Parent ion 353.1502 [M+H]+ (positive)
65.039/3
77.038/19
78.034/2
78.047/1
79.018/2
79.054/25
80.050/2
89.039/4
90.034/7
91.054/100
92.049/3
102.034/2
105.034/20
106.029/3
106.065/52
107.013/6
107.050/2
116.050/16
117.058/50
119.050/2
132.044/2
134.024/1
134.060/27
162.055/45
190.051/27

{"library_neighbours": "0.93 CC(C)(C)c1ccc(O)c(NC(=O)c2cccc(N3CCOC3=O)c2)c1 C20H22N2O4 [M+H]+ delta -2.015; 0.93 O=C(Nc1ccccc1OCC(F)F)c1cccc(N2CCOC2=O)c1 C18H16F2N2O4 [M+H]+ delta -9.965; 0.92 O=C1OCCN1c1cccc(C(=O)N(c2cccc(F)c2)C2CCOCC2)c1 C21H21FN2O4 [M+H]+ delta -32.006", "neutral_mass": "352.1423", "candidate_formulas": "C20H20N2O4 (+1.8 ppm), C23H19F3 (-2.7 ppm), C15H26FO6P (-6.2 ppm), C18H19F3N2O2 (+8.7 ppm); 76 CHNOPSFCl formulas within 10 ppm", "formula": "C20H20N2O4", "groups": "amide; carbamate; benzene ring", "smiles": "O=C(Nc1ccccc1OCC1CC1)c1cccc(N2CCOC2=O)c1", "instrument": "Bruker timsTOF Pro 2", "collision_energy": "60 eV", "ccs": "185.4"}
